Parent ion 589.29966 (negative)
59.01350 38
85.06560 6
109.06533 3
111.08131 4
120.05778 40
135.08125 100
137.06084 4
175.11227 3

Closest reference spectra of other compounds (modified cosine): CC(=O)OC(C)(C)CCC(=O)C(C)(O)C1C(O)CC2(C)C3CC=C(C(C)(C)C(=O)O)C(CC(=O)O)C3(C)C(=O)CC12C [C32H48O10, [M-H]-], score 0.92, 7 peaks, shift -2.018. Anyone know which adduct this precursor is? [M-H]-. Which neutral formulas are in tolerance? C26H55O8PS2 (-1.1 ppm), C34H43ClF4N2 (+3.1 ppm), C26H44F6N4O2S (-3.4 ppm), C32H46O10 (-3.7 ppm), C30H46ClF3N2O4 (-4.9 ppm); 195 CHNOPSFCl formulas within 5 ppm. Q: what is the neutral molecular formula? C32H46O10. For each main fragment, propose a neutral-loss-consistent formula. 175.11227 C12H15O-; 137.06084 C8H9O2-; 135.08125 C9H11O-; 120.05778 C8H8O-; 111.08131 C7H11O-; 109.06533 C7H9O-; 85.06560 C5H9O-; 59.01350 C2H3O2-. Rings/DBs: 10. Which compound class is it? Lipids and lipid-like molecules > Prenol lipids > Triterpenoids. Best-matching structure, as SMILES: CC(=O)OC(C)(C)C=CC(=O)C(C)(O)C1C(O)CC2(C)C3CC=C(C(C)(C)C(=O)O)C(CC(=O)O)C3(C)C(=O)CC12C. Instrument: Orbitrap ID-X. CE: 60% (normalized).
